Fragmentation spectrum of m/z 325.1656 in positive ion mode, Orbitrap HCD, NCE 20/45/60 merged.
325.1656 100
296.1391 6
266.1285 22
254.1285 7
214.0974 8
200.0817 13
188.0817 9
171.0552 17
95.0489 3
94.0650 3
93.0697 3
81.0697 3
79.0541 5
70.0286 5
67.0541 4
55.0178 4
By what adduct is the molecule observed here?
[M+H]+
Candidate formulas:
C14H25FO7 (-0.3 ppm), C18H20N4O2 (-0.9 ppm), C11H17FN10O (+3.8 ppm); 18 CHNOPSFCl formulas within 5 ppm
Empirical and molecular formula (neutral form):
C18H20N4O2
Annotate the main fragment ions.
266.1285 C16H16N3O+; 200.0817 C11H10N3O+; 171.0552 C10H7N2O+
Proposed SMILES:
O=C1CC2(CCCN(c3nccc(Oc4ccccc4)n3)C2)CN1
